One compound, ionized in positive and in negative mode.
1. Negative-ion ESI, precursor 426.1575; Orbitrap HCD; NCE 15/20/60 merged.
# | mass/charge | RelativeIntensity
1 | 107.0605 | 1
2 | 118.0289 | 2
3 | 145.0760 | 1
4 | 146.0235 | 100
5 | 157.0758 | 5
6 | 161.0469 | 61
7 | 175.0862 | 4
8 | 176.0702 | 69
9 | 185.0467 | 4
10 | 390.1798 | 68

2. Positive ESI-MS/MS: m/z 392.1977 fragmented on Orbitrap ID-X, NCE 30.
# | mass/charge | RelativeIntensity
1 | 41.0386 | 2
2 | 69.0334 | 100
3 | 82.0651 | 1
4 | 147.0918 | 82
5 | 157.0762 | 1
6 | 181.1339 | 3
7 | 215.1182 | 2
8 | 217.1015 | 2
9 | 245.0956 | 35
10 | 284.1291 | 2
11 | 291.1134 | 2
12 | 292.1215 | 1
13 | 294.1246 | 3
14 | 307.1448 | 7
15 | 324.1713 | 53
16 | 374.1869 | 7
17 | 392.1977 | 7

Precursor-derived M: 391.1881 from 426.1575 as [M+Cl]-, 391.1904 from 392.1977 as [M+H]+.
Molecular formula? C23H25N3O3
What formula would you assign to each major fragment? from the [M+Cl]- precursor, 390.1798 C23H24N3O3-; 176.0702 C10H10NO2-; 175.0862 C10H11N2O-; 157.0758 C10H9N2-
SMILES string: CCC1=Nc2ccccc2N=C(NC(=O)C2CC2)C1c1ccc(OC)c(OC)c1
